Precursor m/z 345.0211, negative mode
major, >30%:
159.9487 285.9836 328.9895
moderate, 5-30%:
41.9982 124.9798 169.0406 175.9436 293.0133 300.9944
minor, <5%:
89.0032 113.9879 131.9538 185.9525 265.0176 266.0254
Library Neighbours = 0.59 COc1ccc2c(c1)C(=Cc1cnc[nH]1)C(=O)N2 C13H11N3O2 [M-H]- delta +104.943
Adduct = [M-H]-
Candidate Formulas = C11H10N2O11 (-0.2 ppm), C17H12Cl2N2O2 (+2.3 ppm), C18H12F2OS2 (-4.0 ppm), C11H13ClF2O8 (+4.8 ppm); 69 CHNOPSFCl formulas within 5 ppm
Formula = C17H12Cl2N2O2
Precursor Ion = C17H11Cl2N2O2-
Diagnostic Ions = 41.9982 = cyanate
Smiles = c1cc(NC(=O)c2cc(Cl)c(OC)c(Cl)c2)c2cccnc2c1
Instrument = Orbitrap ID-X
Collision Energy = NCE 60
